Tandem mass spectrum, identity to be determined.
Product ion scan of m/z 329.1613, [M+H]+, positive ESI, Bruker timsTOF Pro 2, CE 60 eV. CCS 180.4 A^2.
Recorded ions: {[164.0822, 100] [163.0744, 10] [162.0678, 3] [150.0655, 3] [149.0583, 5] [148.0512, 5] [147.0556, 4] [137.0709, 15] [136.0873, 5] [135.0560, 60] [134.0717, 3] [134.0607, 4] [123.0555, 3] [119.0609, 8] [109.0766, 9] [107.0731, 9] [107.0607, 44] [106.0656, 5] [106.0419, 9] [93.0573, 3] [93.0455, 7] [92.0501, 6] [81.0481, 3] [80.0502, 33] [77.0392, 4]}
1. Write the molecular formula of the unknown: C17H20N4O3
2. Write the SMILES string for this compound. n1[nH]c(=O)cc2c1CCN(CC(=O)Nc1ccccc1OCC)C2
